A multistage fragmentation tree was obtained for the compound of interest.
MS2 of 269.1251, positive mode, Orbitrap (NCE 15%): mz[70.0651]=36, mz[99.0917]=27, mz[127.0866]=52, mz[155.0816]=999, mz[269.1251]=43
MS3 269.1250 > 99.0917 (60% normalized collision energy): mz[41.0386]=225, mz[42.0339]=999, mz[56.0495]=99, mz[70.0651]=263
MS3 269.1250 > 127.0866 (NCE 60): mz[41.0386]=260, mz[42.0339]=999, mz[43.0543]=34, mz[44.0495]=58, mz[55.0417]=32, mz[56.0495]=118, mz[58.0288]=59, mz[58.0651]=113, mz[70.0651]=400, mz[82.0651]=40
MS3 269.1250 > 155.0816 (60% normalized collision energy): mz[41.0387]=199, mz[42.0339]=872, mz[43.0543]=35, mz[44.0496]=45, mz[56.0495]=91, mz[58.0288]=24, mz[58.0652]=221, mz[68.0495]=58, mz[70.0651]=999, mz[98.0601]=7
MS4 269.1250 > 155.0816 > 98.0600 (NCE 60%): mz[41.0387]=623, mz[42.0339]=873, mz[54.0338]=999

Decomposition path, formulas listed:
C11H17N4O4+ -(C6H6N2O4)-> C5H11N2+
C11H17N4O4+ -(C5H6N2O3)-> C6H11N2O+
C11H17N4O4+ -(C4H6N2O2)-> C7H11N2O2+ -(C2H3NO)-> C5H8NO+
ADDUCT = [M+H]+
FORMULA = C11H16N4O4
SMILES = CC(CN1CC(=O)NC(=O)C1)N1CC(=O)NC(=O)C1
NAME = Dexrazoxane
